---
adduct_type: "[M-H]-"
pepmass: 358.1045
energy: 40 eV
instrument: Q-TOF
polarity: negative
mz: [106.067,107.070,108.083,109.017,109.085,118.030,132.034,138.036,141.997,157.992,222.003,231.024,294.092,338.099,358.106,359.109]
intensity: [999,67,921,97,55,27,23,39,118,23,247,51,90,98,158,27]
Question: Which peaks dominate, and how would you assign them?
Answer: 338.099 C15H17FN3O3S-; 294.092 C13H16N3O3S-; 231.024 C8H8FN2O3S-; 141.997 C5H4NO2S-; 138.036 C7H5FNO-; 106.067 C7H8N-
Question: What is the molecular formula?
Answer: C15H19F2N3O3S
Question: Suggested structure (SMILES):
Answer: N#CC1(CNS(=O)(=O)c2cccnc2OCC(F)F)CCCCC1
